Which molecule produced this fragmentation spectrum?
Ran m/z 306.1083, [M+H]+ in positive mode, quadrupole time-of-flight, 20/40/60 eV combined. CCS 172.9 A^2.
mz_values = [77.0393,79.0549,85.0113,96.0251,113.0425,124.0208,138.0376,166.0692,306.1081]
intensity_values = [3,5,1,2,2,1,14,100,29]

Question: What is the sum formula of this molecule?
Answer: C15H16FN3OS
Question: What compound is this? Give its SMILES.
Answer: O=C(NCCc1nc2c(s1)CCCC2)c1cncc(F)c1
